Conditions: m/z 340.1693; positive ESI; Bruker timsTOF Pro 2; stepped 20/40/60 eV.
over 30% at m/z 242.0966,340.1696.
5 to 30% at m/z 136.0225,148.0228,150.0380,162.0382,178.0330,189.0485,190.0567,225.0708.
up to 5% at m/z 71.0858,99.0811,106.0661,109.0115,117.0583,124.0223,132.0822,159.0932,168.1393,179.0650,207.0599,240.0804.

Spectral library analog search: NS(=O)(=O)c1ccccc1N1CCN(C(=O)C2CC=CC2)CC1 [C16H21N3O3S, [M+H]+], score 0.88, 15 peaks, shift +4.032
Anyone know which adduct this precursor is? [M+H]+
How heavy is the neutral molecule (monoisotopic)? 339.1617
Which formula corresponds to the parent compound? C16H25N3O3S
Proper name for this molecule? 2-[4-(2-ethylbutanoyl)piperazin-1-yl]benzene-1-sulfonamide
Proposed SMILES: O=C(C(CC)CC)N1CCN(c2ccccc2S(N)(=O)=O)CC1
